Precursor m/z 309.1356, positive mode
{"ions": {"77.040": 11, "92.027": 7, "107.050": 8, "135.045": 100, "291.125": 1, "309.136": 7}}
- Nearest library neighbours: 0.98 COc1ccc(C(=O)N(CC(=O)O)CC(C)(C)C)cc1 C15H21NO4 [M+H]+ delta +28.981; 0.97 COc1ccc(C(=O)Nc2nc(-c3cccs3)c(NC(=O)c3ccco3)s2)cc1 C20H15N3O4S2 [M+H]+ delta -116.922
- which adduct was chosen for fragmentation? [M+H]+
- what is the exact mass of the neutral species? 308.1273
- MolecularFormula: C17H16N4O2
- For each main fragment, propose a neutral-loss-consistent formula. 135.045 C8H7O2+, 107.050 C7H7O+, 77.040 C6H5+
- What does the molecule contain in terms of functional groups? amide, methoxy, benzene ring
- Candidate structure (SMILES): COc1ccc(C(=O)Nc2ccccc2-c2nncn2C)cc1
- Instrument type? Bruker timsTOF Pro 2
- Which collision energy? 20/40/60 eV combined
- CCS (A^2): 173.9
